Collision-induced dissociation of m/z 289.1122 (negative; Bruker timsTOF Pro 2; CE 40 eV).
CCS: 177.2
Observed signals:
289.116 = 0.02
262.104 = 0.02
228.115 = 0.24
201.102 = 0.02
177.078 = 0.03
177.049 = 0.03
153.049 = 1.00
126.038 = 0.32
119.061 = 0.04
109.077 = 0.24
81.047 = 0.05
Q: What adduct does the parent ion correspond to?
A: [M-H]-
Q: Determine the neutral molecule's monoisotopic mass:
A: 290.1201
Q: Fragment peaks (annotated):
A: 153.049 C7H9N2S-; 126.038 C6H8NS-; 119.061 C7H7N2-; 109.077 C6H9N2-; 81.047 C4H5N2-
Q: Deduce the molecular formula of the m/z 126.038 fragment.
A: C6H8NS-
Q: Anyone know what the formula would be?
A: C14H18N4OS
Q: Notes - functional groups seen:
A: amide, pyrazole, thiazole
Q: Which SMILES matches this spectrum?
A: CCCc1cc(C(=O)Nc2nc3c(s2)CCCC3)[nH]n1
